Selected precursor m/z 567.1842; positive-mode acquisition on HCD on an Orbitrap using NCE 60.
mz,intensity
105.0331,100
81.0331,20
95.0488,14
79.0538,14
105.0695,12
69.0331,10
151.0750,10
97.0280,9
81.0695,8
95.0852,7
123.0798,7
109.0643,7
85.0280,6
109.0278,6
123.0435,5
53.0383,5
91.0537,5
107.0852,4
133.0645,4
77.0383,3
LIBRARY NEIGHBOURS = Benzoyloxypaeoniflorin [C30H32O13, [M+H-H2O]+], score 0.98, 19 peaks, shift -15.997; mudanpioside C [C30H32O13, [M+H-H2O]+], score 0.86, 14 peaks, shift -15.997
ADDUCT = [M+H-H2O]+
FORMULA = C30H32O12
DIAGNOSTIC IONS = 105.0331 = benzoyl
NP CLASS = Terpenoids > Monoterpenoids
NAME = Benzoylpaeoniflorin
SMILES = CC12CC3(O)OC(O1)C1(COC(=O)c4ccccc4)C3CC21OC1OC(COC(=O)c2ccccc2)C(O)C(O)C1O
